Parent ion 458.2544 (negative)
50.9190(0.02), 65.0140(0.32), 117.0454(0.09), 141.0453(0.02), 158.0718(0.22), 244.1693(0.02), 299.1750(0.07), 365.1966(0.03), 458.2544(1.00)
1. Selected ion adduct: [M-H]-
2. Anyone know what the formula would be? C27H33N5O2
3. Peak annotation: 158.0718 C9H8N3-, 117.0454 C7H5N2-, 65.0140 C3HN2-
4. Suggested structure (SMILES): Nc1c(C(=O)NCc2ccc(C(=O)NCCCC3CCCCC3)cc2)cnn1-c1ccccc1
5. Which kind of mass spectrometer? Orbitrap ID-X
6. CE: NCE 20/45/60 merged
